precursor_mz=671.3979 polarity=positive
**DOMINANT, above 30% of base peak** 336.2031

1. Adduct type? [2M+H]+
2. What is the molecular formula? C16H25N5O3
3. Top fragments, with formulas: 336.2031 C16H26N5O3+
4. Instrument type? Bruker timsTOF Pro 2
5. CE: 20 eV
6. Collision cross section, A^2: 259.1
